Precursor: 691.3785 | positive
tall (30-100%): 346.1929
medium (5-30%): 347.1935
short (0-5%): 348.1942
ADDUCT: [2M+H]+
FORMULA: C19H24FN3O2
FRAGMENTS: 346.1929 C19H25FN3O2+
INSTRUMENT: Bruker timsTOF Pro 2
COLLISION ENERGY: 20 eV
CCS: 243.2
